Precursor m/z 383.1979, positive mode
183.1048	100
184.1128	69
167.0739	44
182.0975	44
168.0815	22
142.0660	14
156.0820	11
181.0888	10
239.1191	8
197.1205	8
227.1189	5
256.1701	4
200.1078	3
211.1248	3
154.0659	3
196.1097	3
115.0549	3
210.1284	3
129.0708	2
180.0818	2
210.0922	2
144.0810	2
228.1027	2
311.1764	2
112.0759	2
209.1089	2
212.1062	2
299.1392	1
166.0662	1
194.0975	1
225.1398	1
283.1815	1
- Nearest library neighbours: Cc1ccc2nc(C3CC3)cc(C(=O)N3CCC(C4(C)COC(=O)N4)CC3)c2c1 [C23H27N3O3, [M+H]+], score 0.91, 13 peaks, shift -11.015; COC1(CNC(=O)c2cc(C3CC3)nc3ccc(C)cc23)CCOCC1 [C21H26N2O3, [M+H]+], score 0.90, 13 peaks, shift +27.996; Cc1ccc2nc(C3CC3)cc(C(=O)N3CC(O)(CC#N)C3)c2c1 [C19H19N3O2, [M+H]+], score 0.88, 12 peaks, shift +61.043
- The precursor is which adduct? [M+H]+
- what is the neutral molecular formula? C22H26N2O4
- What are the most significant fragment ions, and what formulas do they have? 184.1128 C13H14N+, 183.1048 C13H13N+, 182.0975 C13H12N+, 168.0815 C12H10N+, 167.0739 C12H9N+
- Annotation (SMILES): Cc1ccc2nc(C3CC3)cc(C(=O)N(CCC(=O)O)CC3CCCO3)c2c1
- Instrument: Bruker timsTOF Pro 2
- Collision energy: 60 eV
